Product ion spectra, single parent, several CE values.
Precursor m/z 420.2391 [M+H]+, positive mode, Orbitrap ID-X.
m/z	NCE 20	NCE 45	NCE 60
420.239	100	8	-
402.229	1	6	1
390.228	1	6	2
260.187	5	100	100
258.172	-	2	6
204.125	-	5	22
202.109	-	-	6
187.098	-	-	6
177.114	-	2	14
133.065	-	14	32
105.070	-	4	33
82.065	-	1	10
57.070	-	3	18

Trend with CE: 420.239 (C24H30N5O2+) dominant early, 260.187 (C14H22N5+) dominant late.
FRAGMENTS: 260.187 C14H22N5+; 204.125 C10H14N5+; 177.114 C9H13N4+; 133.065 C9H9O+; 105.070 C8H9+; 57.070 C4H9+
FORMULA: C24H29N5O2
SMILES: CC(C)(C)c1ccc2nnc(C3CCN(C(=O)C4COc5ccccc5C4)CC3)n2n1
